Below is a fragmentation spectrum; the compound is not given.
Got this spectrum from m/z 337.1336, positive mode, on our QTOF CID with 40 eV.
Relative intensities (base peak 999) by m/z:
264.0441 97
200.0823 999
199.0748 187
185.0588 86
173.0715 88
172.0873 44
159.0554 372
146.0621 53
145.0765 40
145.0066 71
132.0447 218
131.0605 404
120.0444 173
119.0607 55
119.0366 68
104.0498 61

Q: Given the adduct [M+H]+, what is the neutral mass? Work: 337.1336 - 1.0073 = 336.1263 Da.
Of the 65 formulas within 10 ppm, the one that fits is C15H20N4O3S (+2.1 ppm, RDBE 8).
Explained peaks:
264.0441 C11H10N3O3S+, loss of C4H11N
173.0715 C10H9N2O+, loss of C5H12N2O2S
159.0554 C9H7N2O+, loss of C6H14N2O2S
131.0605 C8H7N2+, loss of C7H14N2O3S
120.0444 C7H6NO+, loss of C8H15N3O2S
Spectrum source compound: O=S(=O)(Nc1ccccc1C(=O)NC(C)CC)c1cn(C)cn1, C15H20N4O3S.
